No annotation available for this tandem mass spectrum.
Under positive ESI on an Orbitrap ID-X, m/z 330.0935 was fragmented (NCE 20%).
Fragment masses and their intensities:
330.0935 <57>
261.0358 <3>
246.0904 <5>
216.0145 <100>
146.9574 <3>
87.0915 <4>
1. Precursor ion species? [M+H]+
2. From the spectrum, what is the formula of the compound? C13H19N3O3S2
3. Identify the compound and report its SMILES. O=C(C1CCCN1S(=O)(=O)c1cccs1)N1CCNCC1
